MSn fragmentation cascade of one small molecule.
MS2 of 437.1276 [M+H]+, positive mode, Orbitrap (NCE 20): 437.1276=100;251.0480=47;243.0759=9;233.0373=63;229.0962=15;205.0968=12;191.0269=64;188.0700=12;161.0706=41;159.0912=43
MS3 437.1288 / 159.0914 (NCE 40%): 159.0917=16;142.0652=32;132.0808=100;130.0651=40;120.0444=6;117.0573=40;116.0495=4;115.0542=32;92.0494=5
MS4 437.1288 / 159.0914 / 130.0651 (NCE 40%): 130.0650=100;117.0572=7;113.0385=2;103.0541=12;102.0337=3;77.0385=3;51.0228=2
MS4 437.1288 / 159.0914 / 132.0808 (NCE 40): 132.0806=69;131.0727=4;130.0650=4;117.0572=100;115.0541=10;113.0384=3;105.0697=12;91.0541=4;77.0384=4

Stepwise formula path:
C22H21N4O4S+, minus C12H10N2O4S gives C10H11N2+, minus CH3N gives C9H8N+
C22H21N4O4S+, minus C12H10N2O4S gives C10H11N2+, minus CHN gives C9H10N+
formula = C22H20N4O4S
smiles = O=C(CCSc1nc(=O)c2ccccc2[nH]1)NC(Cc1c[nH]c2ccccc12)C(=O)O
name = rac-(2S)-3-(1H-indol-3-yl)-2-[3-[(4-oxo-3H-quinazolin-2-yl)sulfanyl]propanoylamino]propanoic acid
